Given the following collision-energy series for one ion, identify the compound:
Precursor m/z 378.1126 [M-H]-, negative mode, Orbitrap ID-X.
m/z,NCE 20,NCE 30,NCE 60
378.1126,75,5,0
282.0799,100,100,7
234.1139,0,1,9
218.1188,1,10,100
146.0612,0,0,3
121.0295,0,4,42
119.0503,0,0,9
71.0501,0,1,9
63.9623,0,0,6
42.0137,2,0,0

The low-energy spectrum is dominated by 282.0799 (C13H16NO4S-), the high-energy spectrum by 218.1188 (C13H16NO2-).
FRAGMENTS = 282.0799 C13H16NO4S-, 218.1188 C13H16NO2-
FORMULA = C17H21N3O5S
SMILES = S(=O)(=O)(Nc1cc(C)on1)c1cccc(C(=O)N2CCOCC(C)C2)c1
